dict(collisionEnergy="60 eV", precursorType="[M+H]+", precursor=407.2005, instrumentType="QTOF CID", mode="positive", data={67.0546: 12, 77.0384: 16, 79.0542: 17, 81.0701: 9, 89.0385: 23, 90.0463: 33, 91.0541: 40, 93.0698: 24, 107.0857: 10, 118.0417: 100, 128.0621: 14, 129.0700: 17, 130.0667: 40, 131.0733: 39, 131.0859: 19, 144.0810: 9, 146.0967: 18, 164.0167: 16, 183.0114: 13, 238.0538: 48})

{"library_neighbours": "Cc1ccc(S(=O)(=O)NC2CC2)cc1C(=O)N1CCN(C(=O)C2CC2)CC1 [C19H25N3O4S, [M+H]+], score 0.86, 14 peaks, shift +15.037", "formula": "C21H30N2O4S", "precursor_ion": "C21H31N2O4S+", "rdbe": "8", "groups": "amide; sulfonamide; benzene ring", "smiles": "C1CCCCC12CCC(CNC(=O)c1cc(S(=O)(=O)NC3CC3)ccc1C)O2"}
